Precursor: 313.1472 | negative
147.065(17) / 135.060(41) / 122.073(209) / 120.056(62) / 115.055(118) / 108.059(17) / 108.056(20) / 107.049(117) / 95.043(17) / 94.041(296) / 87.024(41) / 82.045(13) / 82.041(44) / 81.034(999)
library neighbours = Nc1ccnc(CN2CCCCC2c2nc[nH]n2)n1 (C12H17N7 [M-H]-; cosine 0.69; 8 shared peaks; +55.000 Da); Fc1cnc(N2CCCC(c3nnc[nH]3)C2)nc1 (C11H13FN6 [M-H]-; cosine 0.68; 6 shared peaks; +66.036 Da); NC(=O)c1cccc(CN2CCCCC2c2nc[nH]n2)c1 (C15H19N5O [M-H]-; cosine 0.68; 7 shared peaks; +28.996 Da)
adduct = [M-H]-
neutral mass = 314.1543
formula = C17H19FN4O
precursor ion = C17H18FN4O-
fragments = 122.073 C6H8N3-, 94.041 C4H4N3-, 81.034 C5H5O-
groups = amide, benzene ring, aryl fluoride
name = N-[(4-cyclopropyl-2-fluorophenyl)methyl]-5H,6H,7H,8H-[1,2,4]triazolo[4,3-a]pyridine-6-carboxamide
smiles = O=C(NCc1ccc(C2CC2)cc1F)C1CCc2nncn2C1
instrument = Bruker timsTOF Pro 2
collision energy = 60 eV
ccs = 183.8
